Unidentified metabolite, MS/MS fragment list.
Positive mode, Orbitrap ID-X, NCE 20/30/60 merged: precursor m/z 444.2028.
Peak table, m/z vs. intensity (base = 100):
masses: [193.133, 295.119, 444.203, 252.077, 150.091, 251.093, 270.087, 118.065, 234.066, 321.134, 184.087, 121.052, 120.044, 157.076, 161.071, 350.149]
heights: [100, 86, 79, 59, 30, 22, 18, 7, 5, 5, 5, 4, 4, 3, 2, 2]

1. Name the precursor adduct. [M+H]+
2. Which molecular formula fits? C25H25N5O3
3. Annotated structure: COc1ccccc1N1CCN(C(=O)c2c[nH]c3c(c(C)nn3-c3ccccc3)c2=O)CC1
